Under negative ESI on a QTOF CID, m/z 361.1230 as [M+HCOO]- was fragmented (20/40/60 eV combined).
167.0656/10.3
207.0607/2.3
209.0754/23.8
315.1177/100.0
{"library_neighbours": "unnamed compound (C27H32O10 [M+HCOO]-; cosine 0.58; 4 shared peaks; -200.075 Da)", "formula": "C17H20N2O2S", "fragments": "315.1177 C17H19N2O2S-, 209.0754 C10H13N2OS-, 167.0656 C8H11N2S-", "neutral_losses": "CH2O2 (formic acid from the adduct) to 315.1177", "smiles": "O=C(CCc1ccc(O)cc1)N1CCC(c2nccs2)CC1"}
